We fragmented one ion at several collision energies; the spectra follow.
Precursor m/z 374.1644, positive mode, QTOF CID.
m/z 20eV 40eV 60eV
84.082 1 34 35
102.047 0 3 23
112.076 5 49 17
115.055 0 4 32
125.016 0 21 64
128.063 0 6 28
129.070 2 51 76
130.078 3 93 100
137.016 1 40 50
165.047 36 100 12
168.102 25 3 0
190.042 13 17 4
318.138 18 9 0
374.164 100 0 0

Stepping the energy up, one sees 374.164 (C20H25ClN3O2+) lose its lead to 130.078 (C10H10+).
{"adduct": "[M+H]+", "formula": "C20H24ClN3O2", "smiles": "CCC(=O)N1CCCC(c2nc(C3(c4cccc(Cl)c4)CCC3)no2)C1"}
